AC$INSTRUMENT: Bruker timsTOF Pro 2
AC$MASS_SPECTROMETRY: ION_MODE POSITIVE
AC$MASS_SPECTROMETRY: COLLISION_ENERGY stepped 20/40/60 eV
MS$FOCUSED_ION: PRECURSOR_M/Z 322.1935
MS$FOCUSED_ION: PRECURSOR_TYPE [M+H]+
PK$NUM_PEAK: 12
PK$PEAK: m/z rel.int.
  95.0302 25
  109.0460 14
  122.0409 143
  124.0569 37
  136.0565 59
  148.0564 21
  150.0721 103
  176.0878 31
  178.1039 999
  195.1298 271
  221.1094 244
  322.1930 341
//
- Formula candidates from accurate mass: C14H25F2N3O3 (-0.5 ppm), C10H24FN9S (+0.9 ppm), C17H24FN3O2 (+3.0 ppm), C12H27N5O3S (+8.6 ppm); 19 CHNOPSFCl formulas within 10 ppm
- Assigned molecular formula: C17H24FN3O2
- What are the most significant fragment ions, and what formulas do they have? 221.1094 C12H14FN2O+, 195.1298 C11H16FN2+, 178.1039 C11H13FN+
- Fragment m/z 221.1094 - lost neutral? C5H11NO
- Proposed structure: CC1(NC(=O)NC2CCCN(c3ccccc3F)C2)CCOC1
